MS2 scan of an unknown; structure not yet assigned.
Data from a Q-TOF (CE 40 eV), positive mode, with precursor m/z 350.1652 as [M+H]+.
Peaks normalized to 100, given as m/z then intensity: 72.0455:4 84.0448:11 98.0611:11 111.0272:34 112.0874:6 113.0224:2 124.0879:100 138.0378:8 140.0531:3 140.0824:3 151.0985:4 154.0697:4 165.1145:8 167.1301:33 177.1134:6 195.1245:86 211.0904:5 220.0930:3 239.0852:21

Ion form [M+H]+; neutral M computed as 350.1652 - 1.0073 = 349.1579.
There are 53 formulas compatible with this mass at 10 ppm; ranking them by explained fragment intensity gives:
C13H24FN5O3S -1.3 ppm, 100%
C16H23N5O2S +1.9 ppm, 100%
C14H28N3O3PS -2.8 ppm, 100%
C13H21F2N5O4 +5.0 ppm, 99%
C12H23N5O7 -5.2 ppm, 98%
Both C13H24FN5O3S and C16H23N5O2S rationalize the MS/MS pattern to the same extent, and the correct formula is C16H23N5O2S (+1.9 ppm, RDBE 8).
Interpretation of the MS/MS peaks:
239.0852 C11H15N2O2S+, loss of C5H9N3
195.1245 C9H15N4O+, loss of C7H9NOS
167.1301 C8H15N4+, loss of C8H9NO2S
124.0879 C6H10N3+, loss of C10H14N2O2S
111.0272 C6H7S+, loss of C10H17N5O2
98.0611 C5H8NO+, loss of C11H16N4OS
84.0448 C4H6NO+, loss of C12H18N4OS
Compound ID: 2-[2-(3-ethyl-1H-1,2,4-triazol-5-yl)morpholin-4-yl]-N-[2-(thiophen-3-yl)ethyl]acetamide; molecular formula C16H23N5O2S; SMILES C1CN(CC(=O)NCCc2ccsc2)CC(c2nc(CC)n[nH]2)O1
